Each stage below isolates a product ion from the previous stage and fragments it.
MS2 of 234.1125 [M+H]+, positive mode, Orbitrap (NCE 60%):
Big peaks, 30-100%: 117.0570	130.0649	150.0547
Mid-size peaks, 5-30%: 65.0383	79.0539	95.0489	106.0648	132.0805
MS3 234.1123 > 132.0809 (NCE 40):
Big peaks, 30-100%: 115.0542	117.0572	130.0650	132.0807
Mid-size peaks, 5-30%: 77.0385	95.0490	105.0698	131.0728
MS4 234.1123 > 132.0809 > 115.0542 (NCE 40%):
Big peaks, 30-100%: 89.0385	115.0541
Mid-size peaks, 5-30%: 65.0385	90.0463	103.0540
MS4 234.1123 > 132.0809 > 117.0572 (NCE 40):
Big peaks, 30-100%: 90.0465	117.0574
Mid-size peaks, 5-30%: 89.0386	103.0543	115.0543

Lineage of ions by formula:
C13H16NO3+ -(C4H6O3)-> C9H10N+ -(H3N)-> C9H7+
C13H16NO3+ -(C4H6O3)-> C9H10N+ -(CH3)-> C8H7N+
Question: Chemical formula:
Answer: C13H15NO3
Question: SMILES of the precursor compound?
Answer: O=C(O)c1ccc(N2CC3CCC(C2)O3)cc1
